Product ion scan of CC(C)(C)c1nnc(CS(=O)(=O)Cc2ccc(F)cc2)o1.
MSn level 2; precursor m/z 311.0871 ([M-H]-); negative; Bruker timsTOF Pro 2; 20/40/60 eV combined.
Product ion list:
102.9728:34 138.0798:84 202.0412:10 202.0439:5 212.0184:61 311.0866:100
